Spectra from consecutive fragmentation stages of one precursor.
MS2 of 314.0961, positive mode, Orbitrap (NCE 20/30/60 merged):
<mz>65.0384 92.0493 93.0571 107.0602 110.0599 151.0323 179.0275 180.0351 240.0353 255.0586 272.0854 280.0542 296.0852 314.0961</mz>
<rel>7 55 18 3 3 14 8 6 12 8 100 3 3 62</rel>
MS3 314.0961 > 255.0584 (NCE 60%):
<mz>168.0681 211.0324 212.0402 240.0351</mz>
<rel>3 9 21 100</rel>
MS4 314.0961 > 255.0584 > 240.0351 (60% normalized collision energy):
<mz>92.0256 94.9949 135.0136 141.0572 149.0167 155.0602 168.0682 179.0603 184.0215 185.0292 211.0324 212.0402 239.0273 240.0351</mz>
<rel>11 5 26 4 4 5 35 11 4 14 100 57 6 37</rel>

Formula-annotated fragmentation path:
C16H16N3O2S+ -(C2H5NO)-> C14H11N2OS+ -(CH3)-> C13H8N2OS+
Precursor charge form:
[M+H]+
Empirical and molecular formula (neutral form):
C16H15N3O2S
What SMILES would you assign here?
COc1cccc2sc(N(Cc3cccnc3)C(C)=O)nc12
